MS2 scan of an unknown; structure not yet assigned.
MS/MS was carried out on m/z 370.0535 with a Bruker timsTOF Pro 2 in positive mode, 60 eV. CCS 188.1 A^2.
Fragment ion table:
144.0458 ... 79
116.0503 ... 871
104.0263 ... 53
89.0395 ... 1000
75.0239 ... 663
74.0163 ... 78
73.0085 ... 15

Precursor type [M+H]+; M(neutral) = 370.0535 - 1.0073 = 369.0462 Da.
Taking C17H12ClN5OS from the 152 candidates at 10 ppm (+3.0 ppm error, RDBE 14).
Here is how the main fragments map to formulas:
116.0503 C8H6N+, loss of C9H7ClN4OS
89.0395 C7H5+, loss of C10H8ClN5OS
75.0239 C6H3+, loss of C11H10ClN5OS
74.0163 C6H2+, loss of C11H11ClN5OS
Fragmentation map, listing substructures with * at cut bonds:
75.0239 *c1cccc(*)c1
74.0163 *c1cccc(*)c1
Spectrum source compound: CN(C(=O)c1cccc(-n2ccnn2)c1)c1nc2ccc(Cl)cc2s1, C17H12ClN5OS.
Similar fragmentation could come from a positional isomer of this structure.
